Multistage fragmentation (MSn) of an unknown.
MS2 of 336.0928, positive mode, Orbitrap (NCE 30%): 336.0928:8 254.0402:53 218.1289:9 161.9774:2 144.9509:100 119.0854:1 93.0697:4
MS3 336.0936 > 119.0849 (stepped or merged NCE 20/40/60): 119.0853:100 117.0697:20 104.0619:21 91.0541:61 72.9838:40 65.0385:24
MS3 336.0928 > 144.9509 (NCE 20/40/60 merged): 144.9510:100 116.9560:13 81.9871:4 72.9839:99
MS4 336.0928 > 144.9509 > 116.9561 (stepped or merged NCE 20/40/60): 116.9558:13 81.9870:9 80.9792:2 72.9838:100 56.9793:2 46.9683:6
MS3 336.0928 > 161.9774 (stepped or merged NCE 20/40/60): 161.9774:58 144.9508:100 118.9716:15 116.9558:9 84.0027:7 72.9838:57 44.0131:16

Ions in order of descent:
C16H19ClN3OS+ -(C11H17N3)-> C5H2ClOS+ -(CO)-> C4H2ClS+
C16H19ClN3OS+ -(C11H14N2)-> C5H5ClNOS+
Question: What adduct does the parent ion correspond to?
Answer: [M+H]+
Question: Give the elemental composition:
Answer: C16H18ClN3OS
Question: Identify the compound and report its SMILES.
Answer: C1C2CCC(CC1n1cc(C)cn1)N2C(=O)c1ccc(Cl)s1
